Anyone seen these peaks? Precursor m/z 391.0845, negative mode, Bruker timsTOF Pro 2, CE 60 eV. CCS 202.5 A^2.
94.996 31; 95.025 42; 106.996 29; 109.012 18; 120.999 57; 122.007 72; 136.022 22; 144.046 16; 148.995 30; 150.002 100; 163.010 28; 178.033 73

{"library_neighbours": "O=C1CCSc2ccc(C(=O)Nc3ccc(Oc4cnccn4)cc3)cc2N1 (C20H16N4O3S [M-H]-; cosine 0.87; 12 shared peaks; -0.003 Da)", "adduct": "[M-H]-", "neutral_mass": "392.0943", "formula": "C20H16N4O3S", "precursor_ion": "C20H15N4O3S-", "smiles": "O=C1CCSc2ccc(C(=O)Nc3cccc(Oc4cnccn4)c3)cc2N1"}
